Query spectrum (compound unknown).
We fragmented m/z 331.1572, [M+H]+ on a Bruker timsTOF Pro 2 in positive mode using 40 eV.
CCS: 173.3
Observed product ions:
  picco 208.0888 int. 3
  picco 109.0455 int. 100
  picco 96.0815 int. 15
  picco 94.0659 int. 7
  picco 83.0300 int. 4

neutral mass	330.1492
precursor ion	C17H20FN4O2+
fragments	208.0888 C10H11FN3O+; 109.0455 C7H6F+; 96.0815 C6H10N+
diagnostic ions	109.0455 = fluorobenzyl
formula	C17H19FN4O2
rdbe	10
groups	amide, secondary amine, benzene ring, pyrrolidine, aryl fluoride
smiles	Fc1cccc(CNC(=O)Cc2noc(C34CCC3CNC4)n2)c1
